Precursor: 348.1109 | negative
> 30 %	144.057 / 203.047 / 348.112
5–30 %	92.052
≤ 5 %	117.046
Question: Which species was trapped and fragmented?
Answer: [M-H]-
Question: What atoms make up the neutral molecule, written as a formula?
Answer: C18H15N5O3
Question: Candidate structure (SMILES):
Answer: CC1Oc2ccc(NC(=O)c3cnn(-c4ccccc4)n3)cc2NC1=O
Question: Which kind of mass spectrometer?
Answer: Bruker timsTOF Pro 2
Question: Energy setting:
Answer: 20 eV
Question: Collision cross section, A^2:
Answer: 191.6
